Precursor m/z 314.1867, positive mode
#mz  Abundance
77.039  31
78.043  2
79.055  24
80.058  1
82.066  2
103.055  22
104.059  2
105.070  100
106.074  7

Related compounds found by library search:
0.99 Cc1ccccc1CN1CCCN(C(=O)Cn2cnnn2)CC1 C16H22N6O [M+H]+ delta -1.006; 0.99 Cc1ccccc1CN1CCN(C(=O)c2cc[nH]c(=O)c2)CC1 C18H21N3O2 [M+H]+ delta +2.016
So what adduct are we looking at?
[M+H]+
Monoisotopic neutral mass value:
313.1790
Candidate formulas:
C18H23N3O2 (+1.3 ppm), C8H21F2N9O2 (+2.5 ppm), C14H19N9 (+9.8 ppm); 26 CHNOPSFCl formulas within 10 ppm
What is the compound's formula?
C18H23N3O2
MS2 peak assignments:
105.070 C8H9+, 79.055 C6H7+, 77.039 C6H5+
Functional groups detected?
amide, tertiary amine, benzene ring, piperidine
Best-matching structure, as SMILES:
Cc1ccccc1CN1CCC(NC(=O)c2ncoc2C)CC1
Instrument:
Bruker timsTOF Pro 2
CE:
60 eV
CCS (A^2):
173.8
